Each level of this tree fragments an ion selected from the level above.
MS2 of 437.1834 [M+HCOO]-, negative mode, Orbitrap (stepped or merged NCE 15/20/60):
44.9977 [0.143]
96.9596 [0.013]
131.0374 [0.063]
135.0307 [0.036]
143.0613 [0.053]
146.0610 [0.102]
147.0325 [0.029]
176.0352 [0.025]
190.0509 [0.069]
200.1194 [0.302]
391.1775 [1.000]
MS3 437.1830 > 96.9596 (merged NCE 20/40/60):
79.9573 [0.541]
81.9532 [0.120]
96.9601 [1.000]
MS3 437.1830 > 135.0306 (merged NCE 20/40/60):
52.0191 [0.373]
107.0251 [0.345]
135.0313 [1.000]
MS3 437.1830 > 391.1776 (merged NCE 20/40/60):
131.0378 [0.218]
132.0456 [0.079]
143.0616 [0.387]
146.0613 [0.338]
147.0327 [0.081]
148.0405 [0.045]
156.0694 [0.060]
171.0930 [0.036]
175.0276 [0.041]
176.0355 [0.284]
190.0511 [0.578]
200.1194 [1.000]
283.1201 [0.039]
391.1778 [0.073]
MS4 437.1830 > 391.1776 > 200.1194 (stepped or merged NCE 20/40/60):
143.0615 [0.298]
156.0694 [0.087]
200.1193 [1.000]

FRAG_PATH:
C23H25N4O5- -(CH2O2)-> C22H23N4O3- -(C10H9NO3)-> C12H14N3-
Formula	C22H24N4O3
Smiles	COc1cccc(C(=O)NCC(=O)N2CCC(c3c[nH]c4ncccc34)CC2)c1
